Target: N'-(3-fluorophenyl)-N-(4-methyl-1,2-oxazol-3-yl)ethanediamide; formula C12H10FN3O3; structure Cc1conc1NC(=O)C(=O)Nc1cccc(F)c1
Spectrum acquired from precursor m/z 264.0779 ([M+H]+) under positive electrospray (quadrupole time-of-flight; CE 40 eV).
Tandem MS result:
- low abundance [≤ 5 %]: 74.0161 75.0230 82.0281
- less abundant [5–30 %]: 69.0083 83.0290 99.0557 112.0558 138.0354
- abundant [> 30 %]: 95.0292 110.0405 125.0356
CCS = 160.0
